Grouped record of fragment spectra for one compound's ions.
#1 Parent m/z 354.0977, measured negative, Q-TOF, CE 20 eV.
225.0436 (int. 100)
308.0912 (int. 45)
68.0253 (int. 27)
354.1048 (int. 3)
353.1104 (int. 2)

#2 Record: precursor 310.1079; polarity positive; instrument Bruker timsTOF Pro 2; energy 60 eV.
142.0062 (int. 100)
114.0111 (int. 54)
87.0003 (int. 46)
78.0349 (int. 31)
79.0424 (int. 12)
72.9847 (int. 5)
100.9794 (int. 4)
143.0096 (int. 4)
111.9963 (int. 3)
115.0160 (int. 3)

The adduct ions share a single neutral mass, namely 309.0995 from 354.0977 as [M+HCOO]-; 309.1006 from 310.1079 as [M+H]+.
- Empirical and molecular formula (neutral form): C13H16ClN5O2
- Peak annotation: from the [M+H]+ precursor, 142.0062 C6H5ClNO+, 114.0111 C5H5ClN+, 111.9963 C5H3ClN+, 79.0424 C5H5N+, 78.0349 C5H4N+
- Suggested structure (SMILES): Cn1cc(Cl)cc1C(=O)N1CCC(O)(Cn2ccnn2)C1
